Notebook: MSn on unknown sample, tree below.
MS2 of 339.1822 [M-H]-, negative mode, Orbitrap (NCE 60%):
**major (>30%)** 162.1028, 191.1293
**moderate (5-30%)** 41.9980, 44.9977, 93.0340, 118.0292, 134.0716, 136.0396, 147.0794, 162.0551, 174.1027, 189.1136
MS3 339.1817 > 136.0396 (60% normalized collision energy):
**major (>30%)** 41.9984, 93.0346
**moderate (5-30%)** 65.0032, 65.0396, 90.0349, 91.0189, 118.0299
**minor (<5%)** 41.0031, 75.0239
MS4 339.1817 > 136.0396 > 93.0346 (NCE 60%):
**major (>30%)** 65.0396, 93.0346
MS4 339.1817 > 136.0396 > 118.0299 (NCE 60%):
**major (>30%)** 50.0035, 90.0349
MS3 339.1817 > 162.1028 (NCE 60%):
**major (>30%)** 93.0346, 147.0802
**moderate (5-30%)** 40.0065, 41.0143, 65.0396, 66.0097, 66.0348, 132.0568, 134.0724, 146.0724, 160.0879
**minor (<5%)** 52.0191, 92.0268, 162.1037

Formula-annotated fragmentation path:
C19H23N4O2- -(C12H17N3)-> C7H6NO2- -(CHNO)-> C6H5O-
C19H23N4O2- -(C12H17N3)-> C7H6NO2- -(H2O)-> C7H4NO-
C19H23N4O2- -(C10H11NO2)-> C9H12N3-
FORMULA: C19H24N4O2
NAME: 4-(5-CYCLOPROPYL-4H-1,2,4-TRIAZOL-3-YL)-1-(2-ETHOXYBENZOYL)PIPERIDINE
SMILES: CCOc1ccccc1C(=O)N1CCC(c2nc(C3CC3)n[nH]2)CC1
